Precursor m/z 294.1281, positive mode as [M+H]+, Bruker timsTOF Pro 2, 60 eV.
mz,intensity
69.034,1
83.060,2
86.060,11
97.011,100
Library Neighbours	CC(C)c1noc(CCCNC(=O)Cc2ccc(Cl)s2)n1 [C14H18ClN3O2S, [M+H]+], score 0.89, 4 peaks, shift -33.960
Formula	C14H19N3O2S
Fragments	97.011 C5H5S+, 86.060 C4H8NO+
Rdbe	7
Smiles	CC(C)c1noc(CCCNC(=O)Cc2cccs2)n1
